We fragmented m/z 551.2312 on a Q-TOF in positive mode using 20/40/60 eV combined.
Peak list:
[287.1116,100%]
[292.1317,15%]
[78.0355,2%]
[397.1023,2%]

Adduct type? [2M+Na]+
exact_mass_neutral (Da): 264.1222
Molecular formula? C12H16N4O3
Elucidated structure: CC(CN(C(=O)c1nccnc1N)C1CC1)C(=O)O
